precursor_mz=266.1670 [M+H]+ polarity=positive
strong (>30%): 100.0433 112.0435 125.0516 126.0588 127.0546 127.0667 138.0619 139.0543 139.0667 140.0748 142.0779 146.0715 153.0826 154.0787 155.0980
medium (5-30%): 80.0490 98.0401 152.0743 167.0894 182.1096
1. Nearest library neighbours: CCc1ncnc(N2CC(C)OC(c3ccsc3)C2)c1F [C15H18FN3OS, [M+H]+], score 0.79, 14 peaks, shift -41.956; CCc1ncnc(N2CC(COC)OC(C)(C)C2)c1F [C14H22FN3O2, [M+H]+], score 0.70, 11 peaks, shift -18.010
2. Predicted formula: C14H20FN3O
3. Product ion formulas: 154.0787 C7H9FN3+, 142.0779 C6H9FN3+, 112.0435 C5H5FN2+
4. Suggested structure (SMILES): C1COCC1CN(c1ncnc(CC)c1F)C1CC1
5. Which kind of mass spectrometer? Bruker timsTOF Pro 2
6. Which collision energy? 60 eV
7. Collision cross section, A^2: 160.6
